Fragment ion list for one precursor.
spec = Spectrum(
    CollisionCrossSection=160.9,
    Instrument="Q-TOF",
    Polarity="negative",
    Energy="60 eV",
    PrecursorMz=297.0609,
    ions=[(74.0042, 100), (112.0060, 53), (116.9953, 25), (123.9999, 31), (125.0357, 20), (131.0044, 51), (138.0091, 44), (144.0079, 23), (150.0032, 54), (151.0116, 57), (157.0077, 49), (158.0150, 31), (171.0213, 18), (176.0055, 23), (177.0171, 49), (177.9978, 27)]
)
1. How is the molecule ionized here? [M-H]-
2. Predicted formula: C12H9F3N4O2
3. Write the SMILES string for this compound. CN1C(=O)CN(c2ccc(C(F)(F)F)c(C#N)n2)CC1=O
